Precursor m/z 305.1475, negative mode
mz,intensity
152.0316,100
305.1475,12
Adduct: [M-H]-
Formula: C17H20F2N2O
Precursor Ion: C17H19F2N2O-
Rdbe: 8
Smiles: CC1(C)CCC(NC(=O)c2cc3c(F)cc(F)cc3[nH]2)CC1
Instrument: Orbitrap ID-X
Collision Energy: NCE 45%
